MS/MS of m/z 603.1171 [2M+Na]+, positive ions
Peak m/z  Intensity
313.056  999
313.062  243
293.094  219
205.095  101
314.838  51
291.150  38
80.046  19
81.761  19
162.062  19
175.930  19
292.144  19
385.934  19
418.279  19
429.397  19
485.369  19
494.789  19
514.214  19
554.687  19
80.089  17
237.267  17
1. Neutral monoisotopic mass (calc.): 290.0638
2. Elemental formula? C13H11FN4OS
3. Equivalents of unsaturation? 10
4. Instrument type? Bruker timsTOF Pro 2
5. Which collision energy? 60 eV
6. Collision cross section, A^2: 245.8
